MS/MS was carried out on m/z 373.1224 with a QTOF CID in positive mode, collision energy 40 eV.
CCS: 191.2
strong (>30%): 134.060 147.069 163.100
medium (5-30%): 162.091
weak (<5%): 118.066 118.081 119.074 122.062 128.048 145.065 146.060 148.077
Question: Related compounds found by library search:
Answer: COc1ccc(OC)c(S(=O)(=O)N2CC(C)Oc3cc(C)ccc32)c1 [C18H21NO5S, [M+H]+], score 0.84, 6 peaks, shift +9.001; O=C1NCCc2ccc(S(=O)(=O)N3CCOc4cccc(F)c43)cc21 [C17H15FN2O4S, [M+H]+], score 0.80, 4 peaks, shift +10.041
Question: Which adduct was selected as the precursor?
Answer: [M+H]+
Question: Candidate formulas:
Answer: C19H20N2O4S (+2.0 ppm), C19H23ClF2OS (+6.7 ppm), C16H24N2O4S2 (-7.1 ppm); 128 CHNOPSFCl formulas within 10 ppm
Question: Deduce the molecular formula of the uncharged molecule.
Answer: C19H20N2O4S
Question: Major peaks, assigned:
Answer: 163.100 C10H13NO+; 147.069 C9H9NO+; 134.060 C8H8NO+
Question: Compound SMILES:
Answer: Cc1ccc2c(c1)N(S(=O)(=O)c1ccc3c(c1)CC(=O)N3C)CC(C)O2
Question: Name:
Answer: 5-[(2,6-dimethyl-3,4-dihydro-2H-1,4-benzoxazin-4-yl)sulfonyl]-1-methyl-2,3-dihydro-1H-indol-2-one
